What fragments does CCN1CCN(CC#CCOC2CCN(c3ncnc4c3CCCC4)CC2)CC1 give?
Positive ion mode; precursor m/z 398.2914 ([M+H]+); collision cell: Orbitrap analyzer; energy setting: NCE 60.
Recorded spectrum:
70.065	11
84.081	15
127.123	13
162.103	100
188.118	15
216.150	25
232.145	36
286.192	31
